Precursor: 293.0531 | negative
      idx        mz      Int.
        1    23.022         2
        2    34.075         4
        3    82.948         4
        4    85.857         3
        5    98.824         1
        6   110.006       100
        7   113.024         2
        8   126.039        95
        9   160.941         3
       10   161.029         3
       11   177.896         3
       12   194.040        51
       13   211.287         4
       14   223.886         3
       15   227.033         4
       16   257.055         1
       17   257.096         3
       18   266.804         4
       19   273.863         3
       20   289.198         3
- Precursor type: [M-H]-
- Based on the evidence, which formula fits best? C12H14N4OS2
- Assign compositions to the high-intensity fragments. 194.040 C8H8N3OS-, 126.039 C6H8NS-, 110.006 C5H4NS-
- What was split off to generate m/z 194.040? C4H5NS
- Which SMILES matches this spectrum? CN(Cc1cccs1)C(=O)Nc1nnc(C2CC2)s1
- Instrument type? Bruker timsTOF Pro 2
- Which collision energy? 60 eV
- CCS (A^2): 254.4
